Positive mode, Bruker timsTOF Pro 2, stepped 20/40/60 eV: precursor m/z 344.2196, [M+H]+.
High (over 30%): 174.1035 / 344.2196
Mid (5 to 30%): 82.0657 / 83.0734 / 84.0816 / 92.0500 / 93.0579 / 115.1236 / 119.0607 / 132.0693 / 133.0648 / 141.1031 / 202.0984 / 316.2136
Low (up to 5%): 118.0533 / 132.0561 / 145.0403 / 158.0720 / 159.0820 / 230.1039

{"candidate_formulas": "C17H25N7O (+0.8 ppm), C17H33N3S2 (+2.1 ppm), C16H32ClF2NO2 (+9.8 ppm); 24 CHNOPSFCl formulas within 10 ppm", "formula": "C17H25N7O", "precursor_ion": "C17H26N7O+", "fragments": "141.1031 C7H13N2O+; 133.0648 C9H9O+; 115.1236 C6H15N2+; 93.0579 C6H7N+; 92.0500 C6H6N+; 84.0816 C5H10N+; 83.0734 C5H9N+; 82.0657 C5H8N+", "smiles": "CCC(Nc1nnnn1-c1ccccc1)C(=O)N1CCC(CNC)C1"}
